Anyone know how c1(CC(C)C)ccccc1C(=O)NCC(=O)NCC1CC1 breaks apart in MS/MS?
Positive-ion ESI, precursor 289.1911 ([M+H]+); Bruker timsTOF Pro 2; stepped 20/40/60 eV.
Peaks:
143.0863 100
128.0627 87
161.0969 48
127.0548 16
91.0544 8
218.1183 7
115.0546 6
141.0704 4
